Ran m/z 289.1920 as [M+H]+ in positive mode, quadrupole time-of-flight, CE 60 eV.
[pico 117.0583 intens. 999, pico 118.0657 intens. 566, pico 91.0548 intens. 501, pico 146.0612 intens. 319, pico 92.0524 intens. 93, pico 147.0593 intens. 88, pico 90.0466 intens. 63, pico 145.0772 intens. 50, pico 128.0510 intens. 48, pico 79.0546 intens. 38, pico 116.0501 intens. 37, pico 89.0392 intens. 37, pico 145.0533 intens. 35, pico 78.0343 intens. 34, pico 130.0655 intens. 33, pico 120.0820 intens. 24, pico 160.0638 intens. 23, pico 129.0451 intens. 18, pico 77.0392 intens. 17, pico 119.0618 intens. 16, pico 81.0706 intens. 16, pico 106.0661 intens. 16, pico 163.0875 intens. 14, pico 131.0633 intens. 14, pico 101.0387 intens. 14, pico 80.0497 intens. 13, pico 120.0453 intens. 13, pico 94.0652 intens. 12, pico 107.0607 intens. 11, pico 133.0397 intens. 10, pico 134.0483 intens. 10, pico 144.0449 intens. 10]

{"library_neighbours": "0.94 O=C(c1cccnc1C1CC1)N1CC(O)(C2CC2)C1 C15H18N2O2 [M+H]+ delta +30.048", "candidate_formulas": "C14H25FN2O3 (-0.7 ppm), C16H29ClO2 (-3.1 ppm), C17H24N2O2 (+3.3 ppm), C12H24F4N2O (+7.8 ppm), C14H28N2O2S (-8.4 ppm); 11 CHNOPSFCl formulas within 10 ppm", "formula": "C17H24N2O2", "precursor_ion": "C17H25N2O2+", "rdbe": "7", "groups": "amide; alcohol; pyridine", "smiles": "C(=O)(NCC1(C(O)C(C)C)CC1)c1cccnc1C1CC1", "name": "2-cyclopropyl-N-{[1-(1-hydroxy-2-methylpropyl)cyclopropyl]methyl}pyridine-3-carboxamide"}
